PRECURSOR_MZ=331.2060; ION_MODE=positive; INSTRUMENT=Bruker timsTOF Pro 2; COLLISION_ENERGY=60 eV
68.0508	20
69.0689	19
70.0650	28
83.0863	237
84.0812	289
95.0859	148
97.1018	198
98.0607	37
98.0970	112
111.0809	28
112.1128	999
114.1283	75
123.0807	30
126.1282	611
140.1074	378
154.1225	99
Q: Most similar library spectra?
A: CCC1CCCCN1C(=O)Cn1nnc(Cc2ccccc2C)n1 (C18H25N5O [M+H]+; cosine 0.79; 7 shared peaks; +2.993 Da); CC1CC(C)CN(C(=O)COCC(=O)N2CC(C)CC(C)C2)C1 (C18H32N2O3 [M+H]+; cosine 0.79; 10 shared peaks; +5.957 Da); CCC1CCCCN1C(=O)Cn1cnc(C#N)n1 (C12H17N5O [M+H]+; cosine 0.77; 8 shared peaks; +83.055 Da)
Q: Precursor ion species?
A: [M+H]+
Q: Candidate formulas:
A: C21H27FO2 (-2.4 ppm), C16H30N2O3S (+3.1 ppm), C13H29ClF2N4O (-3.2 ppm); 23 CHNOPSFCl formulas within 10 ppm
Q: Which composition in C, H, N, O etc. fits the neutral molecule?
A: C16H30N2O3S
Q: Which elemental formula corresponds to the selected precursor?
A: C16H31N2O3S+
Q: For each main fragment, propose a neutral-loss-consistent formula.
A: 140.1074 C8H14NO+, 126.1282 C8H16N+, 112.1128 C7H14N+
Q: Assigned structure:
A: CC1CCC(NS(=O)(=O)CC(=O)N2CCCC(C)CC2)CC1
Q: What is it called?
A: 2-(4-methylazepan-1-yl)-N-(4-methylcyclohexyl)-2-oxoethane-1-sulfonamide
